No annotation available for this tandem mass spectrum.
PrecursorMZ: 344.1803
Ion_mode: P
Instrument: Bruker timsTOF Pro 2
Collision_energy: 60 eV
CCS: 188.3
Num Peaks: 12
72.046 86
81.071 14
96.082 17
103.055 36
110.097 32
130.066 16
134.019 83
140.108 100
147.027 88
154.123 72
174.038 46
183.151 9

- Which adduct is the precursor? [M+H]+
- From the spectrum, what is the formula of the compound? C19H25N3OS
- Proposed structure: CN(C)C(=O)CC1CCN(Cc2ncc(-c3ccccc3)s2)CC1
